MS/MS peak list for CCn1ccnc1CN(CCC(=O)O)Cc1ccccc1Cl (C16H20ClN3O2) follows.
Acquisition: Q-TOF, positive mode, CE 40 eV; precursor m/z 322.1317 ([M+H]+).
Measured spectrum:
# MINOR, <5%
97.076 [C5H9N2+]	226.063 [C11H13ClNO2+]
# INTERMEDIATE, 5-30%
81.045 [C4H5N2+]
# DOMINANT, >30%
109.077 [C6H9N2+]	125.016 [C7H6Cl+]
